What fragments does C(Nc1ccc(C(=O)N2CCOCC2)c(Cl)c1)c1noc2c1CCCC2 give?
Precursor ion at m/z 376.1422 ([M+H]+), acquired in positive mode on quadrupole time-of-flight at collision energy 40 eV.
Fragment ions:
strong (>30%): 166.006 253.075 289.075
medium (5-30%): 114.056 136.077 139.019 154.007 261.080
weak (<5%): 70.029 124.076 225.104
Collision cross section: 195.2
